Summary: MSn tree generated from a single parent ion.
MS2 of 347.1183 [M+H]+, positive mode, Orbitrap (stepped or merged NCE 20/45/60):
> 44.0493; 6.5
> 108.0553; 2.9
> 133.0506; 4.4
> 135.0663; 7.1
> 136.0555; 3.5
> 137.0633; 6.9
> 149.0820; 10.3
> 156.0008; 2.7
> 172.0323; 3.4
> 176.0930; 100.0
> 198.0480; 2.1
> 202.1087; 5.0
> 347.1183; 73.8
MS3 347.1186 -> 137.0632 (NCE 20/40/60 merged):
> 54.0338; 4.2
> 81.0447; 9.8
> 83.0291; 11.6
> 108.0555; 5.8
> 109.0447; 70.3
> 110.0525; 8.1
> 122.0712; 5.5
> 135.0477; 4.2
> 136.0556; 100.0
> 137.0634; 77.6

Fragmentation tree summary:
C16H17ClFN6+ -(C8H9ClN5)-> C8H8FN+
Question: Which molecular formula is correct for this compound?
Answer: C16H16ClFN6
Question: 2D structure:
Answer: Cn1cnc2c(N3CCN(c4ccc(F)c(Cl)c4)CC3)ncnc21
